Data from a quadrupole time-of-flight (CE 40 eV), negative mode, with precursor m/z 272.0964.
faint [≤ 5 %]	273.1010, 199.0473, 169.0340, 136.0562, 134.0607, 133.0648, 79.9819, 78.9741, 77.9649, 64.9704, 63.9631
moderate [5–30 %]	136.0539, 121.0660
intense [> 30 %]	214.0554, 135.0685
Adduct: [M-H]-. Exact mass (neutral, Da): 273.1035. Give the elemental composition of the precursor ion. C12H18NO4S-. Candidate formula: C12H19NO4S. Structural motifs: alcohol; methoxy; sulfonamide; benzene ring. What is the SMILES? c1(OC)cc(C)c(C)cc1S(=O)(=O)NCC(C)O.
